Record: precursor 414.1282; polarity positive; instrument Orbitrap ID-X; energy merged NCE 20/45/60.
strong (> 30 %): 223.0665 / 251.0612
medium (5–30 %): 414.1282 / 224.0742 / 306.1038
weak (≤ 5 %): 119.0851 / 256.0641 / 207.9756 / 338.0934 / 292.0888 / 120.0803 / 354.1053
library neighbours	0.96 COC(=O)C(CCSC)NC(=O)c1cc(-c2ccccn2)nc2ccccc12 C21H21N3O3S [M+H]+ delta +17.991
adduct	[M+H]+
formula	C21H20FN3O3S
fragments	306.1038 C18H13FN3O+, 251.0612 C15H8FN2O+, 223.0665 C14H8FN2+
smiles	N(C(=O)c1cc(-c2ccccn2)nc2cc(F)ccc12)C(CCSC)C(=O)OC
